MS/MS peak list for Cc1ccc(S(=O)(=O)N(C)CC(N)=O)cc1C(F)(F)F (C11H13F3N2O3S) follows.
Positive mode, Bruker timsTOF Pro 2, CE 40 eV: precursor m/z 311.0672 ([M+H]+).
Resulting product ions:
peaks = {109.046: 83, 139.036: (27, "C8H5F2+"), 159.042: (999, "C8H6F3+"), 187.049: 204, 223.004: (98, "C8H6F3O2S+")}
CCS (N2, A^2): 165.0
